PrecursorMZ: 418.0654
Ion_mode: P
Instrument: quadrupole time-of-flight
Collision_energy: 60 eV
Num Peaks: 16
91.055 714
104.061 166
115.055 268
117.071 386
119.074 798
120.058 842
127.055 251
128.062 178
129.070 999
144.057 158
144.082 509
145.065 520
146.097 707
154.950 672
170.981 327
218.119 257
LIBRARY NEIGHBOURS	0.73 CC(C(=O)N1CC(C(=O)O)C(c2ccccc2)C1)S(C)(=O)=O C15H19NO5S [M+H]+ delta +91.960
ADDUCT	[M+H]+
NEUTRAL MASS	417.0576
FORMULA	C20H20BrNO4
DIAGNOSTIC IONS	91.055 = benzyl/tropylium
SMILES	CC(Oc1ccc(Br)cc1)C(=O)N1CC(C(=O)O)C(c2ccccc2)C1
